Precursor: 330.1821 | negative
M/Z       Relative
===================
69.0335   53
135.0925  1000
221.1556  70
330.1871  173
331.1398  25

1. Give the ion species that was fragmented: [M-H]-
2. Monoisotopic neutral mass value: 331.1896
3. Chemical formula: C18H25N3O3
4. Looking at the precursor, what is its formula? C18H24N3O3-
5. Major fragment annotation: 135.0925 C8H11N2-; 69.0335 C4H5O-
6. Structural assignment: O=C(O)C1CC2CCCCC2N1C(=O)c1ccn(C2CCCC2)n1
7. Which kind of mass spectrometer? Bruker timsTOF Pro 2
8. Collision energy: 40 eV
9. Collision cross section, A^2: 264.6
